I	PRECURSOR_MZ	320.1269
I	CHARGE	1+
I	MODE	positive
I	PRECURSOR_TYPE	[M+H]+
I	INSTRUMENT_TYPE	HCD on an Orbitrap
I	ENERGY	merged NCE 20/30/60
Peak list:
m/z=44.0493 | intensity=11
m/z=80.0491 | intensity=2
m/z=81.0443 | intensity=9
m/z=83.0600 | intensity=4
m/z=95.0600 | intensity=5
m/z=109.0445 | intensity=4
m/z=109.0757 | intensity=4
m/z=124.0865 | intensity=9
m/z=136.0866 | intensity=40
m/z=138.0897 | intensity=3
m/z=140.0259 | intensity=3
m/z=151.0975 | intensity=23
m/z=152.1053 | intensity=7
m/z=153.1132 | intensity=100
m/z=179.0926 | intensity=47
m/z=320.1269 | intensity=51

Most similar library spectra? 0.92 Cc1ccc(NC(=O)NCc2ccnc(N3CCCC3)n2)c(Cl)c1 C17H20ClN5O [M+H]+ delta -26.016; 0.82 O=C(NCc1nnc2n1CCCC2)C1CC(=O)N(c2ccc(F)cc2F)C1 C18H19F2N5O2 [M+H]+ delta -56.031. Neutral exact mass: 319.1200. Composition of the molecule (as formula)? C15H18ClN5O. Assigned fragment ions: 179.0926 C8H11N4O+, 153.1132 C7H13N4+, 136.0866 C7H10N3+. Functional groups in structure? urea, benzene ring, pyrimidine, aryl chloride. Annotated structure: Cc1ccc(NC(=O)NCc2ccnc(N(C)C)n2)cc1Cl.
